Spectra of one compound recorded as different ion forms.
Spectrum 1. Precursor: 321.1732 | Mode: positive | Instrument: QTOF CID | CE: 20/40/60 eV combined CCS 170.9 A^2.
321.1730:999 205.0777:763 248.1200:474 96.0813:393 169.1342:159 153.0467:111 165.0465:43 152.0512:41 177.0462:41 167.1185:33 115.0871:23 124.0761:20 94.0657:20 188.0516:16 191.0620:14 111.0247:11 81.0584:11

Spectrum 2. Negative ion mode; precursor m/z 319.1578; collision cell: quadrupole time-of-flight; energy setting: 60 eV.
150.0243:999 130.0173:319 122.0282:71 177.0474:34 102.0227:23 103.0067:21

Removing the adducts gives 320.1659 from 321.1732 as [M+H]+, 320.1651 from 319.1578 as [M-H]-.
formula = C16H21FN4O2
fragments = from the [M+H]+ precursor, 248.1200 C13H15FN3O+; 205.0777 C11H10FN2O+; 169.1342 C9H17N2O+; 153.0467 C7H6FN2O+; 96.0813 C6H10N+
smiles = N1(CC(=O)N(C)C)CCC(Nc2nc3c(F)cccc3o2)CC1
